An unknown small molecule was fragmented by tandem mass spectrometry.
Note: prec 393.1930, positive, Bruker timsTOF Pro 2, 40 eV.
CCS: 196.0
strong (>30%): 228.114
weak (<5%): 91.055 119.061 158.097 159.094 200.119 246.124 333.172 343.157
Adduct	[M+H]+
Formula	C22H24N4O3
Smiles	COC(=O)Cc1ccccc1NC(=O)c1nc(C)n(-c2ccccc2C(C)C)n1
